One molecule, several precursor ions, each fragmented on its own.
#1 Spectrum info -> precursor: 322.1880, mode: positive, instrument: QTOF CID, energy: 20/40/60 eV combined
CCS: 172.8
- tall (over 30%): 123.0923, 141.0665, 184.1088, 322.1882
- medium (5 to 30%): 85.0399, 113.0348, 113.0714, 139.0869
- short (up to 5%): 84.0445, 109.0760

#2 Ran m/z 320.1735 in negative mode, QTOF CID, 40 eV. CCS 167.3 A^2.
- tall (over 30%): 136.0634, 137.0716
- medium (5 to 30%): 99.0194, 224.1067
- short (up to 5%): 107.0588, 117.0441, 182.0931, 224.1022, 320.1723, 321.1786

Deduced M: 321.1807 from 322.1880 as [M+H]+; 321.1808 from 320.1735 as [M-H]-.
1. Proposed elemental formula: C15H23N5O3
2. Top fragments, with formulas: from the [M-H]- precursor, 182.0931 C8H12N3O2-, 137.0716 C7H9N2O-, 99.0194 C3H3N2O2-
3. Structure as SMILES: Cc1n[nH]c(C)c1C1COCCN1CCCN1C(=O)CNC1=O
